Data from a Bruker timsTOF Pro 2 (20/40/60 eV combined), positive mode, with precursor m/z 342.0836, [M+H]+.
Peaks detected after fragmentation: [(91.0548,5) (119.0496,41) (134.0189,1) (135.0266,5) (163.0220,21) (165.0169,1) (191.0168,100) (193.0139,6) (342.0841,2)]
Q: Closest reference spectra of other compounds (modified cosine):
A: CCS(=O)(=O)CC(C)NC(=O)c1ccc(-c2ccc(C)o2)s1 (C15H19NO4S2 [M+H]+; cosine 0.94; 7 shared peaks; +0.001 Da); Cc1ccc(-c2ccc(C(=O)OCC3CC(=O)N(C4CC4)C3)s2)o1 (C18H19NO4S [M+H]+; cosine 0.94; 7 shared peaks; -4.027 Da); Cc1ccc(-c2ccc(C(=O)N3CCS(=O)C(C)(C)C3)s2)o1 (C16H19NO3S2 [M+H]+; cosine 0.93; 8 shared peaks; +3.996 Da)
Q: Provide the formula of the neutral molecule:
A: C15H19NO4S2
Q: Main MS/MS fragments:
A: 191.0168 C10H7O2S+, 163.0220 C9H7OS+, 135.0266 C8H7S+
Q: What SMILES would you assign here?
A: Cc1ccc(-c2ccc(C(=O)NCC(C)(C)S(C)(=O)=O)s2)o1
